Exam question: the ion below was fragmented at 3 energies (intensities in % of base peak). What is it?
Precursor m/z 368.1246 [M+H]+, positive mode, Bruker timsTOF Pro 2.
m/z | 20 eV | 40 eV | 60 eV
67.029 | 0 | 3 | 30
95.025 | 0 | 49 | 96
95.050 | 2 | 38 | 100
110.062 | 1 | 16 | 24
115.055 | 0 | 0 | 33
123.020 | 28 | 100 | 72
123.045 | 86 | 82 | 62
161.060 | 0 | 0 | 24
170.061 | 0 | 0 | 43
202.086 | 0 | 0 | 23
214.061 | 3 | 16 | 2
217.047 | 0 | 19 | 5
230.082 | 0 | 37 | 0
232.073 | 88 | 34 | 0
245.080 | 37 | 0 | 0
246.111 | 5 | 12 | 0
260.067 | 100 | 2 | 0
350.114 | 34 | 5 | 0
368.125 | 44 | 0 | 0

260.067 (C12H10N3O4+) is most intense at low collision energy but is overtaken by 95.050 (C6H7O+) at high collision energy.
Q: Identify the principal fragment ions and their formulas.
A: 350.114 C19H16N3O4+, 260.067 C12H10N3O4+, 232.073 C11H10N3O3+, 202.086 C12H12NO2+, 123.045 C7H7O2+, 123.020 C5H3N2O2+, 110.062 C6H8NO+, 95.050 C6H7O+
Q: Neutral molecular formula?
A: C19H17N3O5
Q: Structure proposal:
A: COc1ccc(Oc2cc(NC(=O)c3ccc(=O)[nH]n3)ccc2OC)cc1
